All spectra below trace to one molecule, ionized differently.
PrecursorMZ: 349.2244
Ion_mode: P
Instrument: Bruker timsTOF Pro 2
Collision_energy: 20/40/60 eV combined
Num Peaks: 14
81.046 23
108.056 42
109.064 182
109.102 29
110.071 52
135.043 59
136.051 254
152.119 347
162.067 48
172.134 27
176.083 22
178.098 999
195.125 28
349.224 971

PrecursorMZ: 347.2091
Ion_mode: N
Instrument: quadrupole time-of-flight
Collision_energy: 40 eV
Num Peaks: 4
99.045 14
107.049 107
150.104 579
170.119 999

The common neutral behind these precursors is 348.2171 from 349.2244 as [M+H]+, 348.2164 from 347.2091 as [M-H]-.
{"formula": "C18H28N4O3", "fragments": "from the [M-H]- precursor, 170.119 C9H16NO2-; 150.104 C8H12N3-; 107.049 C7H7O-", "smiles": "CC(C)Cc1ncc(NC(=O)NC(C)C2CC(C(=O)O)C2(C)C)cn1"}
